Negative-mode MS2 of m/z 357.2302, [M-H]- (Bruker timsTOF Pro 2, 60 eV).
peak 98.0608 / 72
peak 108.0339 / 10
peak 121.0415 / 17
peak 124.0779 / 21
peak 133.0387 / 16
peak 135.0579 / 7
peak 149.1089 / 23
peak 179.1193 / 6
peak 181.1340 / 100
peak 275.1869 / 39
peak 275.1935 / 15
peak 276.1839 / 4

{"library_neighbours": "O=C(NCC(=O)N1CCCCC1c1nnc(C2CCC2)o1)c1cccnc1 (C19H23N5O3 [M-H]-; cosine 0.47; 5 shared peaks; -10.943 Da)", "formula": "C20H30N4O2", "smiles": "CC1CC1C(=O)NC1CCN(C(=O)c2c[nH]nc2C2CCCCC2)CC1"}
